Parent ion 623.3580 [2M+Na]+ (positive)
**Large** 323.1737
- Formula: C18H24N2O2
- Elemental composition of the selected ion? C36H48N4NaO4+
- Assign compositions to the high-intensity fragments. 323.1737 C18H24N2NaO2+
- MS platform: Bruker timsTOF Pro 2
- Collision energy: 40 eV
- CCS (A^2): 256.3
